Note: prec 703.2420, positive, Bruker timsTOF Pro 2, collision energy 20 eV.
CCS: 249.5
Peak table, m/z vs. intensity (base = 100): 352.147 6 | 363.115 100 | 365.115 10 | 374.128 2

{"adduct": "[2M+Na]+", "formula": "C16H21FN2O3S"}
